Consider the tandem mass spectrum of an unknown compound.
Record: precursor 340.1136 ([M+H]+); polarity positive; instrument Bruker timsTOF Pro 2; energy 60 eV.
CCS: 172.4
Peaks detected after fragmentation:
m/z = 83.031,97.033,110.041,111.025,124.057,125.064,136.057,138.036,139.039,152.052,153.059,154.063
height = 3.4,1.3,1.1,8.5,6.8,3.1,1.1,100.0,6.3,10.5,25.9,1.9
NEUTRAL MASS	339.1053
PRECURSOR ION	C15H19FN3O3S+
FRAGMENTS	152.052 C8H7FNO+, 138.036 C7H5FNO+, 124.057 C7H7FN+
FORMULA	C15H18FN3O3S
RDBE	8
GROUPS	aniline nitrogen; sulfonamide; benzene ring; imidazole; aryl fluoride
SMILES	Fc1ccc2c(c1)N(S(=O)(=O)c1cn(CC(C)C)cn1)CCO2
